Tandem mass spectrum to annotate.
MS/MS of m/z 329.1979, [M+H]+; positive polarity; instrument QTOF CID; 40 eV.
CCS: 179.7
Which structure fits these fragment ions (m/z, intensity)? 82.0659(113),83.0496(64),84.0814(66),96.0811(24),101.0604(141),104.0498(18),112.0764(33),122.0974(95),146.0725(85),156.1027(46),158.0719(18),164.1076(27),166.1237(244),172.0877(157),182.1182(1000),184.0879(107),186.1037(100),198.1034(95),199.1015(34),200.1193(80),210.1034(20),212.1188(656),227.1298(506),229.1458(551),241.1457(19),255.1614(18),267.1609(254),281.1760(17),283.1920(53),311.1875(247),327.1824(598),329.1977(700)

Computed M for [M+H]+: 329.1979 - 1.0073 = 328.1906
Formula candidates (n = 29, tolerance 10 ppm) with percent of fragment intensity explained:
C9H26FN8O2P +1.8 ppm, 98%
C18H24N4O2 +2.1 ppm, 98%
C11H21FN10O +6.8 ppm, 67%
Tie-break: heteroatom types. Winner C18H24N4O2 (+2.1 ppm, RDBE 9); runner-up C9H26FN8O2P needs more element kinds.
Fragment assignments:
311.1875 C18H23N4O+, loss of water (H2O)
267.1609 C16H19N4+, loss of C2H6O2
229.1458 C13H17N4+, loss of C5H8O2
227.1298 C13H15N4+, loss of C5H10O2
212.1188 C13H14N3+, loss of C5H11NO2
182.1182 C10H16NO2+, loss of C8H9N3
166.1237 C10H16NO+, loss of C8H9N3O
Parts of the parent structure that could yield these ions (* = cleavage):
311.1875 *C(=O)CCCCN1CCC(c2nc(-c3ccccc3)n[nH]2)CC1
267.1609 *CCCN1CCC(c2nc(-c3ccccc3)n[nH]2)CC1
229.1458 *N1CCC(c2nc(-c3ccccc3)n[nH]2)CC1
227.1298 *N1CCC(c2nc(-c3ccccc3)n[nH]2)CC1
The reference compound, c1(-c2ccccc2)n[nH]c(C2CCN(CCCCC(=O)O)CC2)n1, has the formula C18H24N4O2.
